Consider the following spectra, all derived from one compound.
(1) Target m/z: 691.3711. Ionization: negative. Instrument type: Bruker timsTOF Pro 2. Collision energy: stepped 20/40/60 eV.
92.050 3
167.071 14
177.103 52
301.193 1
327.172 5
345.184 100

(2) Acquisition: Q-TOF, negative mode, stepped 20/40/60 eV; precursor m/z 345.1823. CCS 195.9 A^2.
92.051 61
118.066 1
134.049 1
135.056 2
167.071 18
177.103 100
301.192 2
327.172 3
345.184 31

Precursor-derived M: 346.1892 from 691.3711 as [2M-H]-; 346.1896 from 345.1823 as [M-H]-.
formula: C19H26N2O4
fragments: from the [2M-H]- precursor, 345.184 C19H25N2O4-; 327.172 C19H23N2O3-; 177.103 C10H13N2O-; 167.071 C9H11O3-
smiles: CC(C)NC(=O)c1ccc(NC(=O)CC2(C(=O)O)CCCCC2)cc1
name: 1-[({4-[(propan-2-yl)carbamoyl]phenyl}carbamoyl)methyl]cyclohexane-1-carboxylic acid
